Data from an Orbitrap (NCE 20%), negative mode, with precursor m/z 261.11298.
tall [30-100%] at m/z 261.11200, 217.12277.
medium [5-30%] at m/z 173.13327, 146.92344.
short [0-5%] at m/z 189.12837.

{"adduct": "[M-H]-", "candidate_formulas": "C15H18O4 (-1.0 ppm), C10H18F4O3 (+4.0 ppm), C8H15FN6O3 (+4.9 ppm); 8 CHNOPSFCl formulas within 5 ppm", "formula": "C15H18O4", "fragments": "217.12277 C14H17O2-, 189.12837 C13H17O-, 173.13327 C13H17-", "class": "Lipids and lipid-like molecules > Prenol lipids > Terpene lactones", "name": "pentalenolactone E", "smiles": "C=C1C(=O)OCC2C(C(=O)O)=CC3CC(C)(C)CC132"}
